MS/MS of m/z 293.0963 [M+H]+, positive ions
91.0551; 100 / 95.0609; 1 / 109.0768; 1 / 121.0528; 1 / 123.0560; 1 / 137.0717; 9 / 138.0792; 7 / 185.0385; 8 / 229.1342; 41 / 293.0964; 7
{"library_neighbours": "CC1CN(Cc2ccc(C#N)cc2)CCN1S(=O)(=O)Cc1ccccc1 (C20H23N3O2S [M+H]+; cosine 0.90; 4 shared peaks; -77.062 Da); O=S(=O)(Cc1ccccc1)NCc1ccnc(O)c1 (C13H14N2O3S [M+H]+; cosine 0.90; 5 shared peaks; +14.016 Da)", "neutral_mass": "292.0882", "formula": "C14H16N2O3S", "precursor_ion": "C14H17N2O3S+", "fragments": "185.0385 C7H9N2O2S+; 138.0792 C7H10N2O+; 137.0717 C7H9N2O+; 91.0551 C7H7+", "diagnostic_ions": "91.0551 = benzyl/tropylium", "name": "N-(3-methoxy-6-methylpyridin-2-yl)-1-phenylmethanesulfonamide", "smiles": "COc1ccc(C)nc1NS(=O)(=O)Cc1ccccc1", "instrument": "Bruker timsTOF Pro 2", "collision_energy": "20/40/60 eV combined", "ccs": "156.4"}
